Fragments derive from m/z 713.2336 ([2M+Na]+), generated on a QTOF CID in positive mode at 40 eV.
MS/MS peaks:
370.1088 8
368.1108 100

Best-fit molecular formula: C16H21F2NO3S
